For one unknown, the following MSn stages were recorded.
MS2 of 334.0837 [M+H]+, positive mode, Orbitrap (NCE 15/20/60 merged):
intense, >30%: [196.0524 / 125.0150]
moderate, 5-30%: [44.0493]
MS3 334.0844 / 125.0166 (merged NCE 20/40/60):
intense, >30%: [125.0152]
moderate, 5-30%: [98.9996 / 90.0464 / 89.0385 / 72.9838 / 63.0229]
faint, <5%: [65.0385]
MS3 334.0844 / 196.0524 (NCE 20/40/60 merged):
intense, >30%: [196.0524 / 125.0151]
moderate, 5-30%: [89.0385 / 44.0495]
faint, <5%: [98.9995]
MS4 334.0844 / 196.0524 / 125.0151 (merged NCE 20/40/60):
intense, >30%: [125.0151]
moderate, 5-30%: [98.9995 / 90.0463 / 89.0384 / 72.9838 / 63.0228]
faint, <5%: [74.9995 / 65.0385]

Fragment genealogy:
C17H17ClNO4+, minus C7H6O3 gives C10H11ClNO+, minus C3H5NO gives C7H6Cl+
FORMULA	C17H16ClNO4
SMILES	O=C(Cc1ccc(Cl)cc1)NCCOc1ccc2c(c1)OCO2
